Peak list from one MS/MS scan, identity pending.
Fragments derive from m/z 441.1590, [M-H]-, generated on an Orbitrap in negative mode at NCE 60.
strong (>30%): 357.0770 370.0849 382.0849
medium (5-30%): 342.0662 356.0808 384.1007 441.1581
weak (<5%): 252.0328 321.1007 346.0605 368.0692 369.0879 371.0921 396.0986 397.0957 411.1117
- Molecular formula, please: C25H23ClN6
- Best-matching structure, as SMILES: CN1CCN(c2ccc3nc(-c4ccc5nc(-c6ccc(Cl)cc6)[nH]c5c4)[nH]c3c2)CC1
